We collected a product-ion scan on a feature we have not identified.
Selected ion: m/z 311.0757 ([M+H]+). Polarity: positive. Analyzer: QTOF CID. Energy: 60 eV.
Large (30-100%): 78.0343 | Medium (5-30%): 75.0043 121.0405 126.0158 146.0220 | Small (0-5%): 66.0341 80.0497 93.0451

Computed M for [M+H]+: 311.0757 - 1.0073 = 310.0684
Mass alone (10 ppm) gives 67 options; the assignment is C13H9F3N4O2, error +2.1 ppm, RDBE 10.
Going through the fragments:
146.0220 C6H3F3N+, loss of C7H7N3O2
93.0451 C5H5N2+, loss of C8H5F3N2O2
78.0343 C5H4N+, loss of C8H6F3N3O2
Record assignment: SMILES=NC(=O)c1ccc(C(=O)Nc2cc(C(F)(F)F)ccn2)nc1; formula=C13H9F3N4O2
